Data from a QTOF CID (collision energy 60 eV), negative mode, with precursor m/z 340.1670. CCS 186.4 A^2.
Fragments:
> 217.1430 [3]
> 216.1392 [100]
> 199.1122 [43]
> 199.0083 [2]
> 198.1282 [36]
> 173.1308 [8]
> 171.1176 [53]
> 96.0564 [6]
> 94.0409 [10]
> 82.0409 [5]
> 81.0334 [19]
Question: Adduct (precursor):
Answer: [M-H]-
Question: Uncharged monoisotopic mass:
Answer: 341.1739
Question: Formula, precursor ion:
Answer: C19H22N3O3-
Question: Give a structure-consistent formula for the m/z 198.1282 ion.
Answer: C14H16N-
Question: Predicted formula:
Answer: C19H23N3O3
Question: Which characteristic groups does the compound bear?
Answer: carboxylic acid; amide; benzene ring; pyrazole
Question: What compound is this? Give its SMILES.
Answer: CC1(C)CCC(CC(=O)Nc2ccn(CC(=O)O)n2)c2ccccc21
Question: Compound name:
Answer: 2-{3-[2-(4,4-dimethyl-1,2,3,4-tetrahydronaphthalen-1-yl)acetamido]-1H-pyrazol-1-yl}acetic acid
